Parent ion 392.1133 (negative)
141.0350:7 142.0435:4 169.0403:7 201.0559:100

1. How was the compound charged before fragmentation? [M-H]-
2. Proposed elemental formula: C22H19NO6
3. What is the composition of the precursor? C22H18NO6-
4. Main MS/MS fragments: 201.0559 C12H9O3-, 142.0435 C10H6O-, 141.0350 C10H5O-
5. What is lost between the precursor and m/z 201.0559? C10H9NO3
6. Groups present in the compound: ester; amide; methoxy; benzene ring
7. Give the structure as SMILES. COC(=O)c1ccc2ccccc2c1OCC(=O)Nc1ccc2c(c1)OCCO2
8. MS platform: Bruker timsTOF Pro 2
9. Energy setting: 40 eV
10. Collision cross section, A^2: 193.9
